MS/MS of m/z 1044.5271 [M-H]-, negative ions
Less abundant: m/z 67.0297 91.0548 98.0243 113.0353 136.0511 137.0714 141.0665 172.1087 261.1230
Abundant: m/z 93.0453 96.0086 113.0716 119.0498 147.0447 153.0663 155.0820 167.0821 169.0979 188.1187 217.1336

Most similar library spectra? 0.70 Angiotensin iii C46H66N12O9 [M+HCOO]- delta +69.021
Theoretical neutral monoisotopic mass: 1045.5345
Formula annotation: C50H71N13O12
Precursor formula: C50H70N13O12-
Key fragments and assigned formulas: 217.1336 C13H17N2O-; 147.0447 C9H7O2-; 119.0498 C8H7O-
Lost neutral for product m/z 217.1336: C37H53N11O11
What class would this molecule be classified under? Carboxylic acids and derivatives / Amino acids, peptides, and analogues
SMILES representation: CCC(C)C(NC(=O)C(Cc1ccc(O)cc1)NC(=O)C(NC(=O)C(CCCN=C(N)N)NC(=O)C(N)CC(=O)O)C(C)C)C(=O)NC(Cc1cnc[nH]1)C(=O)N1CCCC1C(=O)NC(Cc1ccccc1)C(=O)O
Compound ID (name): Angiotensin ii
Which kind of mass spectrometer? Orbitrap ID-X
Energy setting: NCE 60
